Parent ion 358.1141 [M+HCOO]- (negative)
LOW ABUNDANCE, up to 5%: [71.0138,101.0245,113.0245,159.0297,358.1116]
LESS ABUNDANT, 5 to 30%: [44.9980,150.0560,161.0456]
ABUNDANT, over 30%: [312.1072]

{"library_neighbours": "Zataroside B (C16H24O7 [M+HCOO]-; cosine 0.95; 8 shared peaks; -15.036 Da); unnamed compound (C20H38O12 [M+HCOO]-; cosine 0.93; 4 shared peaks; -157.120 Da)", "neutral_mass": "313.1162", "candidate_formulas": "C14H19NO7 (-0.8 ppm), C13H17F2N5S (-4.4 ppm), C7H16F5N5O3 (-4.6 ppm); 20 CHNOPSFCl formulas within 5 ppm", "formula": "C14H19NO7", "precursor_ion": "C15H20NO9-", "fragments": "161.0456 C6H9O5-; 150.0560 C8H8NO2-; 101.0245 C4H5O3-; 44.9980 CHO2-", "name": "(2R)-2-phenyl-2-[(2S,3R,4S,5S,6R)-3,4,5-trihydroxy-6-(hydroxymethyl)oxan-2-yl]oxyacetamide", "smiles": "NC(=O)C(OC1OC(CO)C(O)C(O)C1O)c1ccccc1", "instrument": "Orbitrap ID-X", "collision_energy": "NCE 15%"}
